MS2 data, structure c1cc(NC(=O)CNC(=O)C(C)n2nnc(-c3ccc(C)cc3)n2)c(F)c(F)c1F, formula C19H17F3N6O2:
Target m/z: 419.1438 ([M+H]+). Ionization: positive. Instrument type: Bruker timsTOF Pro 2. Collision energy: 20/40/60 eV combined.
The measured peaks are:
strong (>30%): 118.065 159.092 188.119 216.114
medium (5-30%): 84.045 [C4H6NO+] 160.037 [C7H5F3N+] 174.053 244.111 259.069 [C11H10F3N2O2+] 272.114 [C13H14N5O2+]
weak (<5%): 91.055 [C7H7+] 419.144 [C19H18F3N6O2+]
Collision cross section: 199.4
